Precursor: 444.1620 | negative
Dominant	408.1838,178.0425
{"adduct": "[M+Cl]-", "formula": "C24H28ClN3O", "class": "Phenylpiperidines", "smiles": "CCc1c(C(=O)NCCc2ccc(N3CCCCC3)cc2)[nH]c2ccc(Cl)cc12", "instrument": "Orbitrap ID-X", "collision_energy": "NCE 20/30/60 merged"}
